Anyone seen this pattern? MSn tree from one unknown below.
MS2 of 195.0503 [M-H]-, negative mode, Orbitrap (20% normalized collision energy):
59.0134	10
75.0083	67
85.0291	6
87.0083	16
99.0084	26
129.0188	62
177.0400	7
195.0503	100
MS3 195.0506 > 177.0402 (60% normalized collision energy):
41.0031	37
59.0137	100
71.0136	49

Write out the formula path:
C6H11O7- -(H2O)-> C6H9O6-
Q: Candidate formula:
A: C6H12O7
Q: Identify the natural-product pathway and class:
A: Carbohydrates; Saccharides; Monosaccharides
Q: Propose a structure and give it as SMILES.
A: O=C(O)C(O)C(O)C(O)C(O)CO
Q: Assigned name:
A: gluconic acid
Q: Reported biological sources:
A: Escherichia coli, Arabidopsis thaliana, Vicia faba, Penicillium expansum and 4 more
